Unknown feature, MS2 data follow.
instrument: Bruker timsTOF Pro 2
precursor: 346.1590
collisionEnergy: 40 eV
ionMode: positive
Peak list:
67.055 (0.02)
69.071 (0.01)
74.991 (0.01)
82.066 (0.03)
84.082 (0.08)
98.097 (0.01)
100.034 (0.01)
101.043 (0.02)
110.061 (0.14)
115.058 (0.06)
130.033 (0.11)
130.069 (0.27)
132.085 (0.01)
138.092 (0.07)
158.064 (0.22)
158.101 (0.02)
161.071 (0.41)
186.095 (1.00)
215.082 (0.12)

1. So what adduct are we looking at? [M+H]+
2. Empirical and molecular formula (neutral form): C18H23N3O2S
3. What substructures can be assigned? amide, thioether, benzene ring, piperidine, pyrimidine
4. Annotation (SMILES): CSC1CCN(C(=O)CCn2cnc3c(C)cccc3c2=O)CC1
